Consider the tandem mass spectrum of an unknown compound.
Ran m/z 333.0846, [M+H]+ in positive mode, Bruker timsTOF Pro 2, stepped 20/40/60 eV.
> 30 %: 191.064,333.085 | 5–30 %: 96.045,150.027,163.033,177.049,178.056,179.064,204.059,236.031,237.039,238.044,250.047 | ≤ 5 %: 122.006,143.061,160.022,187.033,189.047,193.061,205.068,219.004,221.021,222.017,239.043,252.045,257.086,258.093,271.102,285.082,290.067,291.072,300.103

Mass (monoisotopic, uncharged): 332.0766. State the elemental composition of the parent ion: C15H17N4OS2+. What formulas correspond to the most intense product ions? 250.047 C11H12N3S2+; 236.031 C10H10N3S2+; 204.059 C10H10N3S+; 191.064 C10H11N2S+; 96.045 C5H6NO+. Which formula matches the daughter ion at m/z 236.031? C10H10N3S2+. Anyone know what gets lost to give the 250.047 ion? C4H5NO. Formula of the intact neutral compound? C15H16N4OS2. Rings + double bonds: 10. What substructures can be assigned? aniline nitrogen; thioether; thiophene; pyrimidine. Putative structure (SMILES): Cc1cc(CSc2nc(N)c3c4c(sc3n2)CCCC4)no1.
